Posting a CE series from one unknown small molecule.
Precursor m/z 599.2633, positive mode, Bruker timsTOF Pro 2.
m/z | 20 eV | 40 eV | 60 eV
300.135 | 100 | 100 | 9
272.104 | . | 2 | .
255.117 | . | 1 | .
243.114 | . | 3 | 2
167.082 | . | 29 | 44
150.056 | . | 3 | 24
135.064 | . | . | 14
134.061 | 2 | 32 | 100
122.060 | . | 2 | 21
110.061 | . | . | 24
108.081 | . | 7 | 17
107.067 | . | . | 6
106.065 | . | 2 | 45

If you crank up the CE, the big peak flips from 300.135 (C16H18N3O3+) to 134.061 (C8H8NO+).
Which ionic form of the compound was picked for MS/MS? [2M+H]+. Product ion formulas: 300.135 C16H18N3O3+, 150.056 C8H8NO2+, 134.061 C8H8NO+, 110.061 C6H8NO+, 108.081 C7H10N+, 106.065 C7H8N+. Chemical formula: C16H17N3O3. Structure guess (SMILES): NC(=O)COc1cccc(NC(=O)c2cc[nH]c2C2CC2)c1.
